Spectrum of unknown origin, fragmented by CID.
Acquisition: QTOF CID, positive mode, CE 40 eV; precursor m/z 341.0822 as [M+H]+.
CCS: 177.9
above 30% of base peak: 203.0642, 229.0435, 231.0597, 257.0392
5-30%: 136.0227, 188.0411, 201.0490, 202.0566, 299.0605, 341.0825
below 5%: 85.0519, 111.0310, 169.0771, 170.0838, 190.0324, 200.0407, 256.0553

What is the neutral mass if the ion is [M+H]+? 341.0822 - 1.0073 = 340.0749 Da.
The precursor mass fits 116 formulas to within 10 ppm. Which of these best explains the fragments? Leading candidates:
C9H11F3N6O5 +1.8 ppm, 100%
C15H12N6O2S +2.0 ppm, 100%
C10H7F3N10O -2.1 ppm, 100%
Explained-intensity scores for C15H12N6O2S and C9H11F3N6O5 are indistinguishable; the molecular formula is C15H12N6O2S (+2.0 ppm, RDBE 13).
The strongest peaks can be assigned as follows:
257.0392 C13H9N2O2S+, loss of C2H4N4
231.0597 C12H11N2OS+, loss of C3H2N4O
229.0435 C12H9N2OS+, loss of C3H4N4O
203.0642 C11H11N2S+, loss of C4H2N4O2
202.0566 C11H10N2S+, loss of C4H3N4O2
201.0490 C11H9N2S+, loss of C4H4N4O2
188.0411 C10H8N2S+, loss of C5H5N4O2
111.0310 C3H3N4O+, loss of C12H10N2OS
Fragments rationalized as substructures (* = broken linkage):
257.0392 *C(=O)c1sc2nc(-c3ccco3)nc(C)c2c1C
231.0597 *c1sc2nc(-c3ccco3)nc(C)c2c1C
229.0435 *c1sc2nc(-c3ccco3)nc(C)c2c1C
111.0310 *C(=O)Nc1nnc[nH]1
Match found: C15H12N6O2S / Cc1nc(-c2ccco2)nc2sc(C(=O)Nc3nnc[nH]3)c(C)c12
